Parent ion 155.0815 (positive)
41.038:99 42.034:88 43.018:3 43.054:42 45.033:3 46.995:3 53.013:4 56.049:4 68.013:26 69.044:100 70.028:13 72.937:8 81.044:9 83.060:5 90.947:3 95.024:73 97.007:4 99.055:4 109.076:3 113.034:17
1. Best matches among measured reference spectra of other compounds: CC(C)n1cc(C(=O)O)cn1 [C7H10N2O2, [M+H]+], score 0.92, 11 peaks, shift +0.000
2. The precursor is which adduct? [M+H]+
3. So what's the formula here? C7H10N2O2
4. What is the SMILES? CCCn1cc(C(=O)O)cn1
5. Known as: 1-Propyl-1H-pyrazole-4-carboxylic acid
6. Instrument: Orbitrap ID-X
7. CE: NCE 60
